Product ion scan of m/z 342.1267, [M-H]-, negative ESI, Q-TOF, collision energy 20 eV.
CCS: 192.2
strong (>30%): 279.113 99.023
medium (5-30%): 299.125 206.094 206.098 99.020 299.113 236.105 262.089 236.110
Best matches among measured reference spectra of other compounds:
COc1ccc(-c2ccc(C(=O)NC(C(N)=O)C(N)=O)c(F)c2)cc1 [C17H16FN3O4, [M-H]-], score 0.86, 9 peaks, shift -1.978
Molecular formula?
C18H18FN3O3
Elemental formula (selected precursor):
C18H17FN3O3-
Give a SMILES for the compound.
Cc1ccc(-c2ccc(C(=O)NC(C(N)=O)C(N)=O)c(F)c2)cc1C
